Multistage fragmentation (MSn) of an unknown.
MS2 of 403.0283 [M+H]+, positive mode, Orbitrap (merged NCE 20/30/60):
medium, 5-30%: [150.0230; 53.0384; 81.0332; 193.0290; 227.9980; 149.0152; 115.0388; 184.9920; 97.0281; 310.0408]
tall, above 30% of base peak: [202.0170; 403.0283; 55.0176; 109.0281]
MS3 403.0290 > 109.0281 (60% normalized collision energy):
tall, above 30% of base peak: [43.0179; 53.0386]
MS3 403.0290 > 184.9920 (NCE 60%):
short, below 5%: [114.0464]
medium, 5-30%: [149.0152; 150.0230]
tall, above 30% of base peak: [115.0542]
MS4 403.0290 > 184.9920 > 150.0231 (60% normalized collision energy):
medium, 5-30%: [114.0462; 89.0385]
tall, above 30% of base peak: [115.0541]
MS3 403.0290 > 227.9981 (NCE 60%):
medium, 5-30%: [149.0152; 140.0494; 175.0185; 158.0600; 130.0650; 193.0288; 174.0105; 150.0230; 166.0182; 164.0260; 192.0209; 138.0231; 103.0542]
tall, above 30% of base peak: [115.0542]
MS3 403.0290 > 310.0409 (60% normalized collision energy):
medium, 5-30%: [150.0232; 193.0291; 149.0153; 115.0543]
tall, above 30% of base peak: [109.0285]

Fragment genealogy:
C16H17Cl2N2O4S+ -(C10H12Cl2N2O2S)-> C6H5O2+
C16H17Cl2N2O4S+ -(C7H10N2O4S)-> C9H7Cl2+ -(Cl)-> C9H7Cl+
C16H17Cl2N2O4S+ -(C6H9NO3S)-> C10H8Cl2NO+
C16H17Cl2N2O4S+ -(CH3NO2S)-> C15H14Cl2NO2+
What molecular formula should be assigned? C16H16Cl2N2O4S
Write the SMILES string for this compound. Clc1cc(Cl)cc2c1CCN(C(=O)c1cc(S(=O)(=O)NC)oc1C)C2
